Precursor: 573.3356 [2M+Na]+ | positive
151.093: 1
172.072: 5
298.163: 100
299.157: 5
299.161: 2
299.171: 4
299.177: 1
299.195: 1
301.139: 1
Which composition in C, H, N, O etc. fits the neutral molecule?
C14H21N5O
Q: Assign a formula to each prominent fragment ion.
298.163 C14H21N5NaO+
Identify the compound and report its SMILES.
CCc1nn(C)c2[nH]nc(NC(=O)C3CCCCC3)c12
Which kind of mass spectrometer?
Bruker timsTOF Pro 2
Collision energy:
stepped 20/40/60 eV
